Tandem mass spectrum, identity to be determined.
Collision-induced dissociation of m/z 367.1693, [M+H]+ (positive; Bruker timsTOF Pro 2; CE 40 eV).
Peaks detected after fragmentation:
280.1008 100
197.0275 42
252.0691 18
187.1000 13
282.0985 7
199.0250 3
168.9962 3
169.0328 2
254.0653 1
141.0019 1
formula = C18H26N2O4S
smiles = CCS(=O)(=O)c1cccc(C(=O)N2CCCC2CN2CCOCC2)c1
name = 4-({1-[3-(ethanesulfonyl)benzoyl]pyrrolidin-2-yl}methyl)morpholine
